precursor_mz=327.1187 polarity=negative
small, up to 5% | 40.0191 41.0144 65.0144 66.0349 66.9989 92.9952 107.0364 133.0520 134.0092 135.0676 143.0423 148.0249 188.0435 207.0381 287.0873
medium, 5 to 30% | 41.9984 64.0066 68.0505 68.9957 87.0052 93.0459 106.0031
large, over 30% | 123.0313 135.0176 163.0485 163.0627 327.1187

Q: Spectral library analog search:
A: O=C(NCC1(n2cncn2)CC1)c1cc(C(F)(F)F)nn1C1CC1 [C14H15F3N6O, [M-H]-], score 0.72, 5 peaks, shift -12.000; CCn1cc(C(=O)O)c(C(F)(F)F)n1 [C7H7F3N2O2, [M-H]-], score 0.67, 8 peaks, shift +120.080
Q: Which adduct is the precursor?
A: [M-H]-
Q: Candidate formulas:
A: C13H15F3N6O (+0.1 ppm), C23H17FO (-1.1 ppm), C13H23F2O5P (+2.6 ppm), C18H17F5 (+2.8 ppm), C11H20F3N4O2P (-4.9 ppm); 31 CHNOPSFCl formulas within 5 ppm
Q: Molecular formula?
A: C13H15F3N6O
Q: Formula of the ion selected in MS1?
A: C13H14F3N6O-
Q: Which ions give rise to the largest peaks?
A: 163.0627 C7H7N4O-; 163.0485 C6H6F3N2-; 135.0176 C4H2F3N2-
Q: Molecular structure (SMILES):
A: CCn1cc(C(=O)Nc2nnc(C)n2C2CC2)c(C(F)(F)F)n1
Q: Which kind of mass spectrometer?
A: Orbitrap ID-X, MSn scans merged into one pseudo-MS2
Q: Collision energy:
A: NCE 20/30/40/60 merged
